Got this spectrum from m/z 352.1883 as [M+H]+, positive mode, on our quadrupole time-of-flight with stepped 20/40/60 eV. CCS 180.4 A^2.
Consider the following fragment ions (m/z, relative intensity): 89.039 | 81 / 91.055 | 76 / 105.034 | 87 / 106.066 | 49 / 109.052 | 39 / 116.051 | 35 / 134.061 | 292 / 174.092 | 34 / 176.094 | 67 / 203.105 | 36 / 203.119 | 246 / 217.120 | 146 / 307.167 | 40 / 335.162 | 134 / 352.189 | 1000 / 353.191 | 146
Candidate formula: C18H21N7O. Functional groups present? amide, primary amine, aniline nitrogen, benzene ring, piperazine, pyrimidine. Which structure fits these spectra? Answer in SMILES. Cc1cc(N2CCN(C(=O)c3ccc(CN)cc3)CC2)n2ncnc2n1.
